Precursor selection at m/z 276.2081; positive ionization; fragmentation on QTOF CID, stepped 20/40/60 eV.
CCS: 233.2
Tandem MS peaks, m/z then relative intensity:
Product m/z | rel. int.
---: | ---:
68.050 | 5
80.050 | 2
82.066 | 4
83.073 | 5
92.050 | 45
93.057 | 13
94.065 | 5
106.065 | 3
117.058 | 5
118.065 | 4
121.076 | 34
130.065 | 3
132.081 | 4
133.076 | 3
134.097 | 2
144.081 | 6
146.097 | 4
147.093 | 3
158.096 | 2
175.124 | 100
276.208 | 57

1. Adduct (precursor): [M+H]+
2. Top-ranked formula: C16H25N3O
3. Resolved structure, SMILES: O1CCCC1CNC1CCN(Cc2ccccn2)CC1
